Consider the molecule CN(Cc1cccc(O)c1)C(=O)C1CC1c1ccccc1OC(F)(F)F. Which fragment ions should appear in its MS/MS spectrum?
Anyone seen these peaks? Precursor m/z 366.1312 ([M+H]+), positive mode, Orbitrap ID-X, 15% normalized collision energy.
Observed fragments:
| m/z | rel. int. | ion |
|---|---|---|
| 107.0486 | 35 | C7H7O+ |
| 138.0908 | 2 | C8H12NO+ |
| 229.0469 | 4 | C11H8F3O2+ |
| 366.1304 | 100 | C19H19F3NO3+ |
